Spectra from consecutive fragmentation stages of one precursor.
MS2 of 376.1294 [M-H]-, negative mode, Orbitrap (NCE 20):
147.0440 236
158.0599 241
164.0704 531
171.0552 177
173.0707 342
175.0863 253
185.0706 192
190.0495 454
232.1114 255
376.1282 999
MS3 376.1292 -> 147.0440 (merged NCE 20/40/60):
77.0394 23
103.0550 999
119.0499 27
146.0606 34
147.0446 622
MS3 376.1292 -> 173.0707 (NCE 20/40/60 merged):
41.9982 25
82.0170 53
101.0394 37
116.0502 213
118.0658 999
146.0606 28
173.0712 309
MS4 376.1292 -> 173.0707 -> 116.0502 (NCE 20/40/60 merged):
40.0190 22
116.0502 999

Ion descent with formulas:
C21H18N3O4- -(C11H9NO3)-> C10H9N2O- -(C2H3NO)-> C8H6N-
Molecular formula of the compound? C21H19N3O4. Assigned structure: O=C(Cn1nc(-c2ccccc2)ccc1=O)NC(Cc1ccccc1)C(=O)O.
